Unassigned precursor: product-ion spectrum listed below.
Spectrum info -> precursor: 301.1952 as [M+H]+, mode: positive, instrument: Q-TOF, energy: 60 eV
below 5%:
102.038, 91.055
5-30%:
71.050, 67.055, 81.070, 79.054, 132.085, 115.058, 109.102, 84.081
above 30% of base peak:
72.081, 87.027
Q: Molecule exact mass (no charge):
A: 300.1871
Q: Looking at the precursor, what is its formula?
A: C15H29N2O2S+
Q: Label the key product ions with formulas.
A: 87.027 C4H7S+, 81.070 C6H9+, 72.081 C4H10N+, 71.050 C4H7O+, 67.055 C5H7+
Q: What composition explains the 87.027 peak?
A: C4H7S+
Q: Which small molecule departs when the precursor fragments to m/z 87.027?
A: C11H22N2O2
Q: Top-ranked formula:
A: C15H28N2O2S
Q: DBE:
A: 3
Q: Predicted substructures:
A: urea; thioether
Q: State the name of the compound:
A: 2,2-dimethyl-N-[4-(oxolan-2-yl)butan-2-yl]thiomorpholine-4-carboxamide
Q: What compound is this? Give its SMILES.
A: C(=O)(NC(C)CCC1CCCO1)N1CCSC(C)(C)C1
